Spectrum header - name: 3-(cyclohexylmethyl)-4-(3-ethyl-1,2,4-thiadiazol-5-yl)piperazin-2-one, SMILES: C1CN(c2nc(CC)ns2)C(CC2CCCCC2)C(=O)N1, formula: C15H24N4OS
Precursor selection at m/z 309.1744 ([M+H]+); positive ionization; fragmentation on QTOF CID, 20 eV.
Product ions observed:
152.144/6.8 = C10H18N+;156.060/14.3 = C6H10N3S+;281.180/77.1 = C14H25N4S+;309.175/100.0 = C15H25N4OS+
